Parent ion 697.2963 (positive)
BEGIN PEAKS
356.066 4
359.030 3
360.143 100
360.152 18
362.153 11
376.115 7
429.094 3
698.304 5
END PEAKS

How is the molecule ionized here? [2M+Na]+. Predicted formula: C18H19N5O2. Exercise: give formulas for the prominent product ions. 360.143 C18H19N5NaO2+. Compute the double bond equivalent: 12. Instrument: Bruker timsTOF Pro 2. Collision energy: stepped 20/40/60 eV. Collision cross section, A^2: 232.0.
